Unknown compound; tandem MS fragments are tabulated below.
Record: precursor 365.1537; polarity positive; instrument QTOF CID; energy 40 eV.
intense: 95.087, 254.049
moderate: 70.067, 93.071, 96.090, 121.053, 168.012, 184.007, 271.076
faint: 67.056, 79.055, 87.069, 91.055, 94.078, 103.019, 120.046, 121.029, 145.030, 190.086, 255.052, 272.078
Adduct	[M+H]+
Neutral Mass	364.1457
Precursor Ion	C18H25N2O4S+
Fragments	271.076 C11H15N2O4S+, 254.049 C11H12NO4S+, 95.087 C7H11+
Diagnostic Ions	70.067 = pyrrolinium (proline/pyrrolidine immonium)
Formula	C18H24N2O4S
Rdbe	8
Groups	amide; benzene ring; pyrrolidine
Smiles	CN(C)C(=O)CS(=O)(=O)c1ccc(C(=O)N2C3CCC2(C)CC3)cc1
